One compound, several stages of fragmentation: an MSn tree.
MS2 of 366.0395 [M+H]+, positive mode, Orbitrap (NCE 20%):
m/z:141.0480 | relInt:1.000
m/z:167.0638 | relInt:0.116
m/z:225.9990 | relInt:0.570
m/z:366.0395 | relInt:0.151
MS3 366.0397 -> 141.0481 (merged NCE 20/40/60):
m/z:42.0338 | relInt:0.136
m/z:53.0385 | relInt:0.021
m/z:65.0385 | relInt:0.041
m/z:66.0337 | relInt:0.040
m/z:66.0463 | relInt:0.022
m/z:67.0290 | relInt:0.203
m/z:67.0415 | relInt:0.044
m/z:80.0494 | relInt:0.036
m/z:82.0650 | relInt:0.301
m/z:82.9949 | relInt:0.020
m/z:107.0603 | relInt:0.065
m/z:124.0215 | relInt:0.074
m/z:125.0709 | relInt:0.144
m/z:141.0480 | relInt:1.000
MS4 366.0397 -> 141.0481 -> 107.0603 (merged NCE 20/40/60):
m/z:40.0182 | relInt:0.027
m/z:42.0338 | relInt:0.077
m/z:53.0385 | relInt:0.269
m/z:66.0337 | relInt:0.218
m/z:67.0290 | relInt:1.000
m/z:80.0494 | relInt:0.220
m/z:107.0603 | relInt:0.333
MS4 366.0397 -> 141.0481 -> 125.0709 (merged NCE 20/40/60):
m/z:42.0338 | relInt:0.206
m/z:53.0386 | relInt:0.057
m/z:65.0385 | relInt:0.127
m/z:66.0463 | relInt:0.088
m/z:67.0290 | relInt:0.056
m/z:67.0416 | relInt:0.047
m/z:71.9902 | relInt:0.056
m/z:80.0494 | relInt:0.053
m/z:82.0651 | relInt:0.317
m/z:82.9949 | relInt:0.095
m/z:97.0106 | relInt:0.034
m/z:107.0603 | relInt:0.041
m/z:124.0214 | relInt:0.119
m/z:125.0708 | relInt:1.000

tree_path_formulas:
C15H16N3O2S3+ -(C9H7NO2S2)-> C6H9N2S+ -(H2S)-> C6H7N2+
Predicted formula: C15H15N3O2S3
Please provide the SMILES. Cc1cc(C)nc(SCCS(=O)(=O)c2nc3ccccc3s2)n1
